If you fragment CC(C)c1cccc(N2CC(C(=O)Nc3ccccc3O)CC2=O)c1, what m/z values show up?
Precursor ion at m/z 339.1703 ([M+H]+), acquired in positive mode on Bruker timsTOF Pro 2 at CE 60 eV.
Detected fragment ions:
LARGE, over 30%: 106.066 / 132.081 / 133.089 / 148.113
MEDIUM, 5 to 30%: 77.039 / 91.055 / 105.058
SMALL, up to 5%: 79.055 / 104.050 / 104.062 / 118.066 / 119.086
